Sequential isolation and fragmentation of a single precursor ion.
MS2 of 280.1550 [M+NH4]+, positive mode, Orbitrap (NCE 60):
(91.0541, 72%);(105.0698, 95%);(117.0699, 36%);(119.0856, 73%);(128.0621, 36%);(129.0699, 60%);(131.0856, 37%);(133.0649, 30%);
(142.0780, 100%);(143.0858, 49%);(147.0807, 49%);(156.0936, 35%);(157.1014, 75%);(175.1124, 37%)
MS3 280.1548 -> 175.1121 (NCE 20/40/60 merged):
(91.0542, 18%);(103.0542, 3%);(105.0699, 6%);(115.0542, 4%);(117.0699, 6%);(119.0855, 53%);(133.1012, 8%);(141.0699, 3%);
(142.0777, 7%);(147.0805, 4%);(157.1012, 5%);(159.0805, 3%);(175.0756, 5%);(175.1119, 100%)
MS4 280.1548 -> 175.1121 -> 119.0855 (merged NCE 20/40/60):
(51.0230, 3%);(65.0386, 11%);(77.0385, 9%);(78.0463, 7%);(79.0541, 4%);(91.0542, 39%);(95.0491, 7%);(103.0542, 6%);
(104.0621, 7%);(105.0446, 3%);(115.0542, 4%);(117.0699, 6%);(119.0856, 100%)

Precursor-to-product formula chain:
C15H22NO4+ -(C3H7NO3)-> C12H15O+ -(C3H4O)-> C9H11+
FORMULA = C15H18O4
CLASS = Terpene lactones
SMILES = C=C1C(=O)OC2C1CCC(C)=C1CCC(=O)OC12C
NAME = Psilostachyin B
